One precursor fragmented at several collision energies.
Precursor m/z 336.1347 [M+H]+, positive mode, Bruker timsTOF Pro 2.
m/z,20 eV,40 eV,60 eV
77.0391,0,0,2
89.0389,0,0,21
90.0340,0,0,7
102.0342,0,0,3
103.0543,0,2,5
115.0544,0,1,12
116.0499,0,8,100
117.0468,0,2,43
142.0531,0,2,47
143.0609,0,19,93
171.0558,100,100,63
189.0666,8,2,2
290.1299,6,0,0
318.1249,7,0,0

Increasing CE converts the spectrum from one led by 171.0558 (C10H7N2O+) to one led by 116.0499 (C8H6N+).
- What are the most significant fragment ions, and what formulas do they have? 171.0558 C10H7N2O+, 143.0609 C9H7N2+, 142.0531 C9H6N2+, 116.0499 C8H6N+, 115.0544 C9H7+, 89.0389 C7H5+
- what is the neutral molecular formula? C19H17N3O3
- What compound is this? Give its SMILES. O=C(NCC(C(=O)O)c1ccccc1)c1ccc(-n2cccn2)cc1
